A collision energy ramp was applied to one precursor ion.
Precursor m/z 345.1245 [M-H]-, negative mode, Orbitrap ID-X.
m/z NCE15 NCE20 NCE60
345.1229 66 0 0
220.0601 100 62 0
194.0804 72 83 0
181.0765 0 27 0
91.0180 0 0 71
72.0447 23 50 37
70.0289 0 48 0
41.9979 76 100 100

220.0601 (C11H10NO4-) dominates at low energy and 41.9979 (CNO-) at high energy.
{"fragments": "220.0601 C11H10NO4-, 41.9979 CNO-", "formula": "C18H19FN2O4", "smiles": "c1cc(F)ccc1CNC(=O)NCC(C)(O)c1ccc2c(c1)OCO2"}
